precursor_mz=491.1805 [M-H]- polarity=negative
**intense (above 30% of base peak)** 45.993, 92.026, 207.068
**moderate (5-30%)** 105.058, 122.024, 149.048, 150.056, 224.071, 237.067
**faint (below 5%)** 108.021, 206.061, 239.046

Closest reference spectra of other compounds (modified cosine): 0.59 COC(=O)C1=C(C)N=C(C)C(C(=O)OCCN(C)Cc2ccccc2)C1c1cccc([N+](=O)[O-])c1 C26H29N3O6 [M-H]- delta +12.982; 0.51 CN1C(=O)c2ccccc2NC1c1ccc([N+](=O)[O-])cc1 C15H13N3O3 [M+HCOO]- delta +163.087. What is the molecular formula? C27H28N2O7. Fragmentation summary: 207.068 C14H9NO-, 149.048 C8H7NO2-, 122.024 C6H4NO2-, 92.026 C6H4O-, 45.993 NO2-. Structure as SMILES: COCCOC(=O)C1=C(C)NC(C)=C(C(=O)OCC=Cc2ccccc2)C1c1cccc([N+](=O)[O-])c1. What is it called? cilnidipine. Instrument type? Orbitrap ID-X. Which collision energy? 60% (normalized).
